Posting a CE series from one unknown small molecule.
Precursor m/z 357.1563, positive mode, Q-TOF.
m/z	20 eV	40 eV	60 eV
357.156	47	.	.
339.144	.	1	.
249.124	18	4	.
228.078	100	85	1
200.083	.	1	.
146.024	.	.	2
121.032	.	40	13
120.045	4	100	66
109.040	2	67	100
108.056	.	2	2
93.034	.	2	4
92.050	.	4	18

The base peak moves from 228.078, C12H10N3O2+, at the lowest energy to 109.040, C5H5N2O+, at the highest.
{"adduct": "[M+H]+", "fragments": "249.124 C13H17N2O3+; 228.078 C12H10N3O2+; 120.045 C7H6NO+; 109.040 C5H5N2O+; 92.050 C6H6N+", "formula": "C18H20N4O4", "smiles": "Cc1cc(C(=O)Nc2ccc(C(=O)N3CCC(C(=O)O)CC3)cc2)n[nH]1", "name": "1-[4-(5-methyl-1H-pyrazole-3-amido)benzoyl]piperidine-4-carboxylic acid"}
